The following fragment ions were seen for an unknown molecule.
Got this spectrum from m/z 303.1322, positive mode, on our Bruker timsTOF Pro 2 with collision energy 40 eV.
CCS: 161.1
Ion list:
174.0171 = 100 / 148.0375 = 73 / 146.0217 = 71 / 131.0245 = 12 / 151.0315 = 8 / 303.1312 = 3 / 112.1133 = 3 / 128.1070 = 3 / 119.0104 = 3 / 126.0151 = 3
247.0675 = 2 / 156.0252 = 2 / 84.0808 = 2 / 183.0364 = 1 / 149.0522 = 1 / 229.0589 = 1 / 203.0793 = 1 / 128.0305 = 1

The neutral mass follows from [M+H]+ as 303.1322 - 1.0073 = 302.1249 Da.
Of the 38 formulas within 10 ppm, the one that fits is C14H17F3N2O2 (+2.4 ppm, RDBE 6).
So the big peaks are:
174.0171 C7H3F3NO+, loss of C7H15NO
148.0375 C6H5F3N+, loss of C8H13NO2
146.0217 C6H3F3N+, loss of C8H15NO2
131.0245 C7H3N2O+, loss of C7H15F3O
112.1133 C7H14N+, loss of C7H4F3NO2
Explained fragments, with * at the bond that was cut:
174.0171 *C(=O)c1ccncc1C(F)(F)F
148.0375 *c1ccncc1C(F)(F)F
146.0217 *c1ccncc1C(F)(F)F
Structure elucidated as CC1CN(C(=O)c2ccncc2C(F)(F)F)CC(C)(C)O1; its formula is C14H17F3N2O2.
